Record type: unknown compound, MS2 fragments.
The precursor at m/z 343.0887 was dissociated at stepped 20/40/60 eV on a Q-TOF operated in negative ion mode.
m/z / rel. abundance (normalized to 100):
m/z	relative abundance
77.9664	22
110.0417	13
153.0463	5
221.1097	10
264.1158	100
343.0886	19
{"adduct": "[M-H]-", "neutral_mass": "344.0955", "precursor_ion": "C13H16FN4O4S-", "fragments": "264.1158 C13H15FN3O2-, 110.0417 C6H5FN-, 77.9664 NO2S-", "formula": "C13H17FN4O4S", "rdbe": "7", "groups": "amide; sulfonamide; benzene ring; piperidine; aryl fluoride", "smiles": "NC(=O)c1cc(NC(=O)C2CCN(S(N)(=O)=O)CC2)ccc1F"}
